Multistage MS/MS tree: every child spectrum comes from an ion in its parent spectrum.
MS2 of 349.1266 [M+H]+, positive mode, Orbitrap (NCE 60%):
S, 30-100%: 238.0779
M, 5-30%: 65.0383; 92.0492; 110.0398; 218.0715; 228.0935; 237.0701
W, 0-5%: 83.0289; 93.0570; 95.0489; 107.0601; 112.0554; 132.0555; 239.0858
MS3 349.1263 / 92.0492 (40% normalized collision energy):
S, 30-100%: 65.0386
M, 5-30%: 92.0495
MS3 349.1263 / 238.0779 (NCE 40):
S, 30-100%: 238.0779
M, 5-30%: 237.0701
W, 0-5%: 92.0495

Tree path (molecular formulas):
C20H15F2N4+, minus C14H9F2N3 gives C6H6N+
C20H15F2N4+, minus C6H6FN gives C14H9FN3+
Molecular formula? C20H14F2N4
In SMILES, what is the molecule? Fc1ccc(Nc2nc3ccccc3nc2Nc2ccc(F)cc2)cc1
Best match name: N2,N3-bis(4-fluorophenyl)quinoxaline-2,3-diamine
